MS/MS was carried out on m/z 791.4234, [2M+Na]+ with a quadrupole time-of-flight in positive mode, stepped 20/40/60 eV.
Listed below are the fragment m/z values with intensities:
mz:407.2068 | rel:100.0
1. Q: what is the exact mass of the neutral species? 384.2161
2. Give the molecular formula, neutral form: C21H28N4O3
3. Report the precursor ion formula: C42H56N8NaO6+
